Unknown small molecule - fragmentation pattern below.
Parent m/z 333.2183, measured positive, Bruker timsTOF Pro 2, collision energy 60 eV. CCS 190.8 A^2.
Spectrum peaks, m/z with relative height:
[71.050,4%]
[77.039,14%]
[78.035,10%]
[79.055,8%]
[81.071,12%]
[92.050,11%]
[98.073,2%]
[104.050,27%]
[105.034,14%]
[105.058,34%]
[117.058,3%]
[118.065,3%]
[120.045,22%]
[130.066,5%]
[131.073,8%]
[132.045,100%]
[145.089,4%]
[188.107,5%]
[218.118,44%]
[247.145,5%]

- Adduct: [M+H]+
- Identify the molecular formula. C19H28N2O3
- Structure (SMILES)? CC1CN(C(=O)c2ccc(NCCC3CCCO3)cc2)CC(C)O1
